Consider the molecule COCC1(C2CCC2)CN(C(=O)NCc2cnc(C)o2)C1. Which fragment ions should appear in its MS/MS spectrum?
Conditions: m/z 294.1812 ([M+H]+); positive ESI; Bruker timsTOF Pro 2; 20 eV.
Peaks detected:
107.0864 128 C8H11+
139.0510 121 C6H7N2O2+
156.1390 602 C9H18NO+
182.1184 573 C10H16NO2+
211.1451 184 C11H19N2O2+
235.1451 226
253.1565 121
294.1816 999 C15H24N3O3+
Ion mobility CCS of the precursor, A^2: 179.7
